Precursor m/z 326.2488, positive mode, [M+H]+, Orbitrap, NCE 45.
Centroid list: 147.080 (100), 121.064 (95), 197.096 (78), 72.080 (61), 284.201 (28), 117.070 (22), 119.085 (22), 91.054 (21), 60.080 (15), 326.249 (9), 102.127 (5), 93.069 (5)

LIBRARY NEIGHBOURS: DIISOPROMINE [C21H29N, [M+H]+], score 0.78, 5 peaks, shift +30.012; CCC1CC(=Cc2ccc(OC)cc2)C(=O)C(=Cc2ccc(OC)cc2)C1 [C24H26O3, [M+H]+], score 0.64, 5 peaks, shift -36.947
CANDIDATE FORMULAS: C19H32FNO2 (-0.6 ppm), C14H33ClFN5 (+2.1 ppm), C12H32FN7S (-2.7 ppm), C22H31NO (+2.9 ppm), C12H29F2N7O (+4.2 ppm); 6 CHNOPSFCl formulas within 5 ppm
FORMULA: C22H31NO
PRECURSOR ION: C22H32NO+
FRAGMENTS: 197.096 C14H13O+, 147.080 C10H11O+, 121.064 C8H9O+
DIAGNOSTIC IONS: 91.054 = benzyl/tropylium
SMILES: Cc1ccc(O)c(C(CCN(C(C)C)C(C)C)c2ccccc2)c1
NAME: tolterodine
